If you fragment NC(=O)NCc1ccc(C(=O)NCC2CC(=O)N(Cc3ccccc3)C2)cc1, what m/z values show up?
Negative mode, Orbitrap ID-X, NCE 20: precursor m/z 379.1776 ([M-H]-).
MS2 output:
'41.998','0.18'
'294.103','0.16'
'336.171','0.06'
'379.177','1.00'
